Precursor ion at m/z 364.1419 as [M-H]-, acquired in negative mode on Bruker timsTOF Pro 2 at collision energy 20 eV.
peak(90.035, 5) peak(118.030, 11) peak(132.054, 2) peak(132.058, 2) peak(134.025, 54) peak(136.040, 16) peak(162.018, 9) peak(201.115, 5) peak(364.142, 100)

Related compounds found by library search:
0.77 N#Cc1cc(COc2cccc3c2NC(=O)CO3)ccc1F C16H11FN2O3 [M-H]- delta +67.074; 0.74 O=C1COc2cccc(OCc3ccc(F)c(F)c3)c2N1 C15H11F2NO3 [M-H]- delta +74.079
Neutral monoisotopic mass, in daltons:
365.1488
Which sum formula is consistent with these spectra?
C19H19N5O3
Annotate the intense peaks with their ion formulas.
136.040 C7H6NO2-; 134.025 C7H4NO2-; 118.030 C7H4NO-
2D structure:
O=C(Cc1ccccc1[N+](=O)[O-])N1CCCC(c2nnc3ccccn23)C1
